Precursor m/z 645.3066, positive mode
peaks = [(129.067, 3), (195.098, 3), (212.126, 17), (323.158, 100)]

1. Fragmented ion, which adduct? [2M+H]+
2. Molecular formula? C17H20F2N2O2
3. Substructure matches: amide, lactam, benzene ring, aryl fluoride
4. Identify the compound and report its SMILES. O=C1CCC(C(=O)NCC2(c3c(F)cccc3F)CCCC2)N1
5. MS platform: Bruker timsTOF Pro 2
6. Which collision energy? 40 eV
7. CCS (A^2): 239.0
